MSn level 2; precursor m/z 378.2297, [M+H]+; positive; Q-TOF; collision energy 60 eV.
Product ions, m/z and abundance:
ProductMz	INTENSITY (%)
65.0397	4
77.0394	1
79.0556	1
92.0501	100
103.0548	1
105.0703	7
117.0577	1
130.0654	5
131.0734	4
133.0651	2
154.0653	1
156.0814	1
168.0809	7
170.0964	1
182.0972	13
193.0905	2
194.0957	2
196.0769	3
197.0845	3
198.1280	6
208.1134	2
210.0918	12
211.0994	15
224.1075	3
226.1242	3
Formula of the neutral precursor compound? C22H27N5O. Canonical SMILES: Cc1cc(CN2CCCC(n3cncn3)C2)cc(C)c1OCc1ccccn1. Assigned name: 2-[(2,6-dimethyl-4-{[3-(1H-1,2,4-triazol-1-yl)piperidin-1-yl]methyl}phenoxy)methyl]pyridine.
